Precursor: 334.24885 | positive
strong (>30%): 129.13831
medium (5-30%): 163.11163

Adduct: [M+H]+
Formula: C19H31N3O2
Fragments: 163.11163 C11H15O+; 129.13831 C7H17N2+
Smiles: C1CN(C(C)C)CCN1C(=O)NC(C)c1ccc(OC(C)C)cc1
Instrument: Orbitrap ID-X
Collision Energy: NCE 15%
